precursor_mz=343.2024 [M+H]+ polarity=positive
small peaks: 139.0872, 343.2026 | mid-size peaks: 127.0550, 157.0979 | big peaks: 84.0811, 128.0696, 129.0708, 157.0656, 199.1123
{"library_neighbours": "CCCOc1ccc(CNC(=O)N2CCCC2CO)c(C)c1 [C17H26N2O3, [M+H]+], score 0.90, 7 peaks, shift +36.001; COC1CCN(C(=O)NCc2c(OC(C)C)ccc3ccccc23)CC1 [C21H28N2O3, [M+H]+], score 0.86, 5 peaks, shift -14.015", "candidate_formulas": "C13H32ClN4O2P (0.0 ppm), C20H26N2O3 (+2.3 ppm), C12H31ClN6OS (-5.1 ppm), C15H32FO5P (-5.9 ppm), C25H26O (-9.5 ppm); 39 CHNOPSFCl formulas within 10 ppm", "formula": "C20H26N2O3", "precursor_ion": "C20H27N2O3+", "rdbe": "9", "smiles": "CC(C)Oc1ccc2ccccc2c1CNC(=O)N1CCC(C)(O)C1", "instrument": "Bruker timsTOF Pro 2", "collision_energy": "stepped 20/40/60 eV", "ccs": "186.5"}
